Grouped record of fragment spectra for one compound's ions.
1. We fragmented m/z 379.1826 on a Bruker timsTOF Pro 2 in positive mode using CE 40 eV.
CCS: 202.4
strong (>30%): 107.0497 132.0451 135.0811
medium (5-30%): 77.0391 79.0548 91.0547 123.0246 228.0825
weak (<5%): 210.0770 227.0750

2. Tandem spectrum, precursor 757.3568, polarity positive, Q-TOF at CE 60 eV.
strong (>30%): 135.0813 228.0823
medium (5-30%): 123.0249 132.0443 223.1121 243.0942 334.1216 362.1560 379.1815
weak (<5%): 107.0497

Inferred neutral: 378.1753 from 379.1826 as [M+H]+; 378.1748 from 757.3568 as [2M+H]+
{"formula": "C23H23FN2O2", "fragments": "from the [2M+H]+ precursor, 379.1815 C23H24FN2O2+, 228.0823 C14H11FNO+, 223.1121 C16H15O+, 132.0443 C8H6NO+", "smiles": "CCOc1cccc(CNCc2cccc(NC(=O)c3ccc(F)cc3)c2)c1", "name": "N-[3-({[(3-ethoxyphenyl)methyl]amino}methyl)phenyl]-4-fluorobenzamide"}
